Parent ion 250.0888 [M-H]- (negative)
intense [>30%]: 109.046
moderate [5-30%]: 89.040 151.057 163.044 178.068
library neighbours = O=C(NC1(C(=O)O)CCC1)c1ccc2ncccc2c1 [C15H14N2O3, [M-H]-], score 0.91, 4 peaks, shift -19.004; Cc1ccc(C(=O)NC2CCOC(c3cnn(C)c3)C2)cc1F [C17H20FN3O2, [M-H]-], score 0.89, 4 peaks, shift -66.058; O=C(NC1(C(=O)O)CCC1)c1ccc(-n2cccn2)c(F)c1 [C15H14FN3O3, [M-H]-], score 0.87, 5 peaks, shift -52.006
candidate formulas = C13H14FNO3 (+1.2 ppm), C13H17NO2S (-7.7 ppm), C8H17N3O4S (+8.4 ppm), C11H11F2N5 (-8.7 ppm); 16 CHNOPSFCl formulas within 10 ppm
formula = C13H14FNO3
precursor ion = C13H13FNO3-
fragments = 178.068 C10H9FNO-, 109.046 C7H6F-, 89.040 C7H5-
smiles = Cc1ccc(C(=O)NC2(C(=O)O)CCC2)cc1F
name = 1-(3-fluoro-4-methylbenzamido)cyclobutane-1-carboxylic acid
instrument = Bruker timsTOF Pro 2
collision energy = 40 eV
ccs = 161.3
